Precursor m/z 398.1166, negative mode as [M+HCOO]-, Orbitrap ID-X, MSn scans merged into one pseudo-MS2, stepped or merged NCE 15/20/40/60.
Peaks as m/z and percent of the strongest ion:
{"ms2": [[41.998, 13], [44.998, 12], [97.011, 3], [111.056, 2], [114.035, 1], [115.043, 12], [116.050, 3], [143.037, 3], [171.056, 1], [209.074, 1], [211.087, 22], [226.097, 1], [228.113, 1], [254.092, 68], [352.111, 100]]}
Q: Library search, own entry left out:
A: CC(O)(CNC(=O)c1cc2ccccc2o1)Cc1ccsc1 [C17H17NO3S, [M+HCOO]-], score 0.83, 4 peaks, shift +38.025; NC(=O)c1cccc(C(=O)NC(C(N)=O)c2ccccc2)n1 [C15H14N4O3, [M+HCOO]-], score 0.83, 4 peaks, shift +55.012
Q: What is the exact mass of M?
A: 353.1198
Q: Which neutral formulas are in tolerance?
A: C12H16FN9OS (+0.4 ppm), C11H23N5O4S2 (-2.1 ppm), C12H24N3O5PS (+2.7 ppm), C10H23Cl2F2N5O2 (-3.7 ppm), C19H19N3O2S (-4.0 ppm); 43 CHNOPSFCl formulas within 5 ppm
Q: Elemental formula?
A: C19H19N3O2S
Q: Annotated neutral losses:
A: CH2O2 (formic acid from the adduct) to 352.111
Q: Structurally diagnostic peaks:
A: 41.998 = cyanate
Q: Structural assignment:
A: C(=O)(Cc1ccsc1)NC1CCN(C(=O)c2ccc3cc[nH]c3c2)C1
